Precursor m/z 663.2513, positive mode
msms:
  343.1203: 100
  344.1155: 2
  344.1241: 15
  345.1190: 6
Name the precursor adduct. [2M+Na]+
Formula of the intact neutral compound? C15H20N4O2S
Hydrogen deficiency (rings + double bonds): 8
MS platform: Bruker timsTOF Pro 2
Which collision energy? stepped 20/40/60 eV
Collision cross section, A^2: 251.5
